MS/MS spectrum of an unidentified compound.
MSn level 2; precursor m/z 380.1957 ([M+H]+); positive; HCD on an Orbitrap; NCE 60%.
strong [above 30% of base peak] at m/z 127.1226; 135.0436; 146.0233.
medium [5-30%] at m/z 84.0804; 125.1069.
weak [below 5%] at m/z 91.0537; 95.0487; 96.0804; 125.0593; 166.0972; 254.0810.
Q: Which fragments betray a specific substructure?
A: 135.0436 = methylenedioxybenzyl or methoxybenzoyl
Q: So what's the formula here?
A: C22H25N3O3
Q: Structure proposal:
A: COc1ccc(C(=O)Nc2ccccc2C(=O)N2CCN3CCCC3C2)cc1
